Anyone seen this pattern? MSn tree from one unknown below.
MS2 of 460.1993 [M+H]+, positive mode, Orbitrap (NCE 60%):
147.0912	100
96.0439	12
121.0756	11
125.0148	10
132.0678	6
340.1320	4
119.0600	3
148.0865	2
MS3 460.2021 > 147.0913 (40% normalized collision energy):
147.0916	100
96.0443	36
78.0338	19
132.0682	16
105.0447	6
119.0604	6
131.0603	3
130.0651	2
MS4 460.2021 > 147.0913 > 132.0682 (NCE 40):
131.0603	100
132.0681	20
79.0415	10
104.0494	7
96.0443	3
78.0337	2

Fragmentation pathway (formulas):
C25H27ClN7+ -(C16H16ClN5)-> C9H11N2+ -(CH3)-> C8H8N2+
formula	C25H26ClN7
name	1-{2-[(4-CHLOROPHENYL)METHYL]-5H,6H,7H,8H-[1,2,4]TRIAZOLO[3,2-B]QUINAZOLIN-9-YL}-4-(PYRIDIN-2-YL)PIPERAZINE
smiles	Clc1ccc(Cc2nc3nc4c(c(N5CCN(c6ccccn6)CC5)n3n2)CCCC4)cc1
